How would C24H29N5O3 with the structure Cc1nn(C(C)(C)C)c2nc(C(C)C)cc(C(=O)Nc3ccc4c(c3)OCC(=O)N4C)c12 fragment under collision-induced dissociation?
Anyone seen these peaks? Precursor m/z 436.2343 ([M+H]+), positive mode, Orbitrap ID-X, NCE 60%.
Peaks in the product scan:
big peaks [above 30% of base peak]: 174.1027 [C10H12N3+] 175.1105 [C10H13N3+]. mid-size peaks [5-30%]: 132.0554 150.0659 160.0869 161.0949 176.1185 [C10H14N3+] 178.0735 188.0818 190.0975 192.1135 202.0167 202.0976 [C11H12N3O+] 208.1082 380.1724 [C20H22N5O3+]. small peaks [below 5%]: 177.0658 [C9H9N2O2+].
